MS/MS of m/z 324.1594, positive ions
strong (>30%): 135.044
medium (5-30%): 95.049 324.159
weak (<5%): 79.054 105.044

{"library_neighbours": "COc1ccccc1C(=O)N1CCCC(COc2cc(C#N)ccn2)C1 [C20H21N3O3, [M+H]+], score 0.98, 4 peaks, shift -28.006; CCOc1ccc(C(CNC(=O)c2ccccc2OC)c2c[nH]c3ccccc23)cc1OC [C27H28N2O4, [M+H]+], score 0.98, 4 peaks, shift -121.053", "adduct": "[M+H]+", "formula": "C20H21NO3", "instrument": "Orbitrap ID-X", "collision_energy": "NCE 15/20/30/60 merged"}
